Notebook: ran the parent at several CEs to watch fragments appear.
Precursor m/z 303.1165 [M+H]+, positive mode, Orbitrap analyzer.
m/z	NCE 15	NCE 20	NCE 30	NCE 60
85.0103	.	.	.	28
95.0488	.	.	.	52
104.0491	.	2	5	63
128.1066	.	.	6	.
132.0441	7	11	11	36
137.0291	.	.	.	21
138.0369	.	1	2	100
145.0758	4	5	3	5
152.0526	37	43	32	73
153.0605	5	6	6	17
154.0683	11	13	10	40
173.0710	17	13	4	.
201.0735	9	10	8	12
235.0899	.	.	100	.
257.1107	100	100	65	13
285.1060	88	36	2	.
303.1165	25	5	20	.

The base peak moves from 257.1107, C15H17N2S+, at the lowest energy to 138.0369, C7H8NS+, at the highest.
Annotated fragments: 285.1060 C16H17N2OS+; 257.1107 C15H17N2S+; 173.0710 C10H9N2O+; 154.0683 C8H12NS+; 153.0605 C8H11NS+; 152.0526 C8H10NS+; 138.0369 C7H8NS+; 137.0291 C7H7NS+
Determine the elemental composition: C16H18N2O2S
Structural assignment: CCc1ccc(C(C)=NNC(=O)C(O)c2ccccc2)s1
